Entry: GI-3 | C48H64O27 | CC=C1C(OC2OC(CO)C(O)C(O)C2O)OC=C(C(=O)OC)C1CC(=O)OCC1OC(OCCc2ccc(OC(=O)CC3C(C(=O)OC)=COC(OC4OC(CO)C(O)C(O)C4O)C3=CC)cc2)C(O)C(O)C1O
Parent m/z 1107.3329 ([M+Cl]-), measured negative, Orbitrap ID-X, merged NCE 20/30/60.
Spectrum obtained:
223.060,100; 299.112,100 C14H19O7-; 101.024,46 C4H5O3-; 453.139,42; 421.151,37; 89.024,32 C3H5O3-; 119.049,27; 71.013,25 C3H3O2-; 68.998,24 C3HO2-; 179.055,23 C6H11O6-; 121.029,22; 119.035,17 C4H7O4-.
